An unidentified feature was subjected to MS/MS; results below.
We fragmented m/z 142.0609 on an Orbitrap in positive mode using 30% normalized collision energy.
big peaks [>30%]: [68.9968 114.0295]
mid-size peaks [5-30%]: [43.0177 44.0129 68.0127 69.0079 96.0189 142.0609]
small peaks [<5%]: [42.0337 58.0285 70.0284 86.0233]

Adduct [M+H]+ -> M = 142.0609 - 1.0073 = 141.0536 Da
The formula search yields C5H7N3O2 as the only fit within 5 ppm (error -1.4 ppm; RDBE 4).
How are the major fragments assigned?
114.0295 C3H4N3O2+, loss of ethylene (C2H4)
96.0189 C3H2N3O+, loss of C2H6O
Verdict: 1-ETHYL-1H-1,2,3-TRIAZOLE-5-CARBOXYLIC ACID, formula C5H7N3O2, SMILES n1ncc(C(=O)O)n1CC.
